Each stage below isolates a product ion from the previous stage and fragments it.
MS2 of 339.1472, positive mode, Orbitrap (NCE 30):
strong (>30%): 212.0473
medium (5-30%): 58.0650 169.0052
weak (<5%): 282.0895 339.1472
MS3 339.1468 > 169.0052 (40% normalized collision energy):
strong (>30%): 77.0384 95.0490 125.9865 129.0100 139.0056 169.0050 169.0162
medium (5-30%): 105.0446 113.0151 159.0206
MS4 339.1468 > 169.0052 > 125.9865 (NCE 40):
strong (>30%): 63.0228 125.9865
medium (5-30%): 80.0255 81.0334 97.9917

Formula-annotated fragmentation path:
C17H24ClN2O3+ -(C9H18N2O)-> C8H6ClO2+ -(C2H3O)-> C6H3ClO+
Q: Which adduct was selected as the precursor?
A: [M+H]+
Q: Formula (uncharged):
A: C17H23ClN2O3
Q: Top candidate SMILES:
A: c1(C(=O)N2CCOC23CCN(CC)CC3)ccc(OC)c(Cl)c1
